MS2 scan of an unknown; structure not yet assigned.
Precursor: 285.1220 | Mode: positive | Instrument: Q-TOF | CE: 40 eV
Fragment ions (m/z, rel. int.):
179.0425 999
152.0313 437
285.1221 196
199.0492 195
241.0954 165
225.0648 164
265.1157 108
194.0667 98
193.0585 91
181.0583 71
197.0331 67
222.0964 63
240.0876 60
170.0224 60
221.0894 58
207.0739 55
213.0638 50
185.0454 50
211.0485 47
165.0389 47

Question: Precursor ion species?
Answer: [M+H]+
Question: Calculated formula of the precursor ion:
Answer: C14H16F3N2O+
Question: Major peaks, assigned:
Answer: 265.1157 C14H15F2N2O+; 241.0954 C12H12F3N2+; 225.0648 C11H8F3N2+; 199.0492 C9H6F3N2+; 197.0331 C9H4F3N2+
Question: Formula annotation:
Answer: C14H15F3N2O
Question: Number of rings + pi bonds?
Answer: 7
Question: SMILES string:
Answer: CC1(C)CN(c2ccc(C#N)c(C(F)(F)F)c2)CCO1
